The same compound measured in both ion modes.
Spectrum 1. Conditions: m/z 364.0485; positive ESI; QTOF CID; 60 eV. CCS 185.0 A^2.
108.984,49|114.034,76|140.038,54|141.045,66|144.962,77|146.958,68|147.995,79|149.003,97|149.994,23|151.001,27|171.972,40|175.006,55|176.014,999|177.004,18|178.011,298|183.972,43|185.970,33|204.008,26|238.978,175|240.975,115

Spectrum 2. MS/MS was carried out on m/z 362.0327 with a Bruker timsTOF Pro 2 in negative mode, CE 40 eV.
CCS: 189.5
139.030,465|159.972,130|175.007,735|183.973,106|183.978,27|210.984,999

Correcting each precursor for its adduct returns 363.0412 from 364.0485 as [M+H]+; 363.0400 from 362.0327 as [M-H]-.
Question: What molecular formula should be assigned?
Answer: C14H11Cl2N7O
Question: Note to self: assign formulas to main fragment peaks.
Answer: from the [M-H]- precursor, 210.984 C9H5Cl2N2-, 175.007 C9H4ClN2-, 139.030 C9H3N2-
Question: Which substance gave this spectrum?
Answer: 1-(2,4-dichlorophenyl)-N-[1-(1H-1,2,3,4-tetrazol-5-yl)cyclopropyl]-1H-pyrazole-3-carboxamide
Question: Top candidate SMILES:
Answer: O=C(NC1(c2nnn[nH]2)CC1)c1ccn(-c2ccc(Cl)cc2Cl)n1
